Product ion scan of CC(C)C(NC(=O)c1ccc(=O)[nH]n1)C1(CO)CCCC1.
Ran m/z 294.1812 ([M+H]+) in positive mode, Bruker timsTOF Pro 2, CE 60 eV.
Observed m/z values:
S [> 30 %]: m/z 79.055 [C6H7+], 81.070 [C6H9+], 95.025 [C4H3N2O+], 95.086 [C7H11+], 123.019 [C5H3N2O2+]
M [5–30 %]: m/z 67.055 [C5H7+], 77.040, 93.071 [C7H9+]
CCS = 256.5
